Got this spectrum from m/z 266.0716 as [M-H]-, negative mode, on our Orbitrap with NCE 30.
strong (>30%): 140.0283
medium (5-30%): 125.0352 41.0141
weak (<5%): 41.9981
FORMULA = C10H13N5O2S
SMILES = O=C(Nc1nc(C2CC2)ns1)NC1CCNC1=O
